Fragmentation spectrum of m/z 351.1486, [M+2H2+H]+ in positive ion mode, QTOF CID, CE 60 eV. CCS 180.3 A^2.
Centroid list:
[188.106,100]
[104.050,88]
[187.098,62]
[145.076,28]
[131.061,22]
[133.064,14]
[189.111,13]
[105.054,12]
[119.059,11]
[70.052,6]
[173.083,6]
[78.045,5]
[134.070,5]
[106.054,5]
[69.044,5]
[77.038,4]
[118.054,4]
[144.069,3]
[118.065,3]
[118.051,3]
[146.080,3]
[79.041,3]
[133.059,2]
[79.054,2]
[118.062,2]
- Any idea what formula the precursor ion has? C18H24ClN2O3+
- Assign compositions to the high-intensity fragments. 188.106 C12H14NO+; 131.061 C8H7N2+; 104.050 C7H6N+
- m/z 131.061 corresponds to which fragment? C8H7N2+
- To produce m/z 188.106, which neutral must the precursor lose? C6H10ClNO2
- Any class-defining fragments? 77.038 = phenyl
- Deduce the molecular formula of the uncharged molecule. C18H19ClN2O3
- What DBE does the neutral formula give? 10
- What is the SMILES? Cc1ccccc1CC(=O)N1CCN(C(=O)c2ccc(Cl)o2)CC1
- Compound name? 1-[4-(5-chlorofuran-2-carbonyl)piperazin-1-yl]-2-(2-methylphenyl)ethan-1-one
